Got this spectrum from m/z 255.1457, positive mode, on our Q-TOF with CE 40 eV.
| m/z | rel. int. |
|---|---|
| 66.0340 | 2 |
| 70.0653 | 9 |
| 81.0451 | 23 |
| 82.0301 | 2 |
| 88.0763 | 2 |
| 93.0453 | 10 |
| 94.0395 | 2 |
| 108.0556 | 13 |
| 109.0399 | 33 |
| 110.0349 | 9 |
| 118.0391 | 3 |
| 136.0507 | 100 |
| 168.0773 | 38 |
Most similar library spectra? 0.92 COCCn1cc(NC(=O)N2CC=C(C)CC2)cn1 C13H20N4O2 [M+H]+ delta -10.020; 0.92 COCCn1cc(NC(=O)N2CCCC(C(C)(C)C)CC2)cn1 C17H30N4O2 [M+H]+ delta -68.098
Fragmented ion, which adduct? [M+H]+
Candidate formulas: C11H18N4O3 (+2.1 ppm), C9H23N2O4P (-4.4 ppm), C10H23ClN2O3 (-5.1 ppm), C9H15FN8 (-7.7 ppm), C11H18F4N2 (-8.6 ppm); 10 CHNOPSFCl formulas within 10 ppm
Molecular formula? C11H18N4O3
Assigned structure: COCCn1cc(NC(=O)N2CC(C)(O)C2)cn1
Compound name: 3-hydroxy-N-[1-(2-methoxyethyl)-1H-pyrazol-4-yl]-3-methylazetidine-1-carboxamide
